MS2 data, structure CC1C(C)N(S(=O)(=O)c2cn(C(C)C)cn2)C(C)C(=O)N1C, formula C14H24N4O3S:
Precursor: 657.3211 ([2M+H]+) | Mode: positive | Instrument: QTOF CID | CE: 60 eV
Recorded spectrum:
<pre>
157.0437   100%
155.1188   57%
175.0542   13%
114.9965   6%
173.0387   6%
127.1237   4%
190.0644   4%
139.1244   4%
141.1047   2%
</pre>
CCS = 240.2
